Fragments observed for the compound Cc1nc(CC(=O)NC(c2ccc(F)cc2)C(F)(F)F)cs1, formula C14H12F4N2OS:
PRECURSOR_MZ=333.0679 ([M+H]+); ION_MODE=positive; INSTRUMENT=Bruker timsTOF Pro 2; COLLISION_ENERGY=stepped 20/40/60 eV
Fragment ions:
70.996 : 16 | 112.022 : 100 | 127.036 : 12
140.017 : 14 | 177.033 : 9 | 333.069 : 43
CCS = 174.2
